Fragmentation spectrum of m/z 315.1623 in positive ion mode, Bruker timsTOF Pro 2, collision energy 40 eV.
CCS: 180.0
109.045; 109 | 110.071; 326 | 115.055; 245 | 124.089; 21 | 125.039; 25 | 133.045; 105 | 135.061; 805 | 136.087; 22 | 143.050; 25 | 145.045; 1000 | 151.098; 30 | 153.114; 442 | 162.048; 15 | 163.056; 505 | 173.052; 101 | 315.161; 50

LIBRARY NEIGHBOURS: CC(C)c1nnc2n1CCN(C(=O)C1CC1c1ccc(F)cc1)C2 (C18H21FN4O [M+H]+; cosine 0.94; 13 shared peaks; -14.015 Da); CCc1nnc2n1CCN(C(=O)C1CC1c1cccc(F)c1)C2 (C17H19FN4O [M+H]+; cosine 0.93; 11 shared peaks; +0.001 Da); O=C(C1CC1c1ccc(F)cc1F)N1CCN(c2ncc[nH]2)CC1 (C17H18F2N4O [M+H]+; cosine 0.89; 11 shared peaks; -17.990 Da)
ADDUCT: [M+H]+
FORMULA: C17H19FN4O
DIAGNOSTIC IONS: 109.045 = fluorobenzyl
RDBE: 10
SMILES: N1(C(=O)C2CC2c2ccc(F)cc2)CCn2c(CC)nnc2C1
